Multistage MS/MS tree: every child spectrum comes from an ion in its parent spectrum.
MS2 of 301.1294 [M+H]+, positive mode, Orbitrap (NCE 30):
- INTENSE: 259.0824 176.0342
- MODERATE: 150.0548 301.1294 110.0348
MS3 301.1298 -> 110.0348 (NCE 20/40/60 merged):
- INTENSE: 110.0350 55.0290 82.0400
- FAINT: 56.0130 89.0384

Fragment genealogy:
C15H17N4O3+ -(C11H13NO2)-> C4H4N3O+
Q: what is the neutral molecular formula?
C15H16N4O3
Top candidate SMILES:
CC(C)n1cc(NC(=O)c2ccc3c(c2)NC(=O)CO3)cn1
